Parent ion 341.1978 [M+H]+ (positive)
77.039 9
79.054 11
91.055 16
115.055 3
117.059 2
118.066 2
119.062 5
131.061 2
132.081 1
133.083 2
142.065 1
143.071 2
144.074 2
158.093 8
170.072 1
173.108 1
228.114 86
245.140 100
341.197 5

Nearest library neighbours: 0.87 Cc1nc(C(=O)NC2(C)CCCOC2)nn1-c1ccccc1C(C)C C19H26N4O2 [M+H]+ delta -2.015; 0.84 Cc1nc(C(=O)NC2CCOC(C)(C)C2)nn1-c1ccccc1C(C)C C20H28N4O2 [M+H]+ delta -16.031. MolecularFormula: C19H24N4O2. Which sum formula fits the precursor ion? C19H25N4O2+. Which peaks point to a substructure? 91.055 = benzyl/tropylium, 77.039 = phenyl. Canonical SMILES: Cc1nc(C(=O)NC2C=CC(CO)C2)nn1-c1ccccc1C(C)C. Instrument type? Bruker timsTOF Pro 2. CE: stepped 20/40/60 eV. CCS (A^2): 185.9.
